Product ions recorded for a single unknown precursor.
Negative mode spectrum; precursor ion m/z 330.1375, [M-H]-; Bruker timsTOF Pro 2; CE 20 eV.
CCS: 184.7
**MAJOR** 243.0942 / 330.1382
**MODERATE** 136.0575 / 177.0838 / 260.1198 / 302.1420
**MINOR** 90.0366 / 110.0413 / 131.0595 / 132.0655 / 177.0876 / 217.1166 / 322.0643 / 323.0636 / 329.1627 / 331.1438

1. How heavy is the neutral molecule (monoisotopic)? 331.1445
2. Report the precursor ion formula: C16H17FN5O2-
3. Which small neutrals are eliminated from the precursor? CO (carbon monoxide) to 302.1420
4. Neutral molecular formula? C16H18FN5O2
5. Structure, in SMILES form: CC(=O)NCc1cn(C2CCCN(c3cccc(F)c3)C2=O)nn1
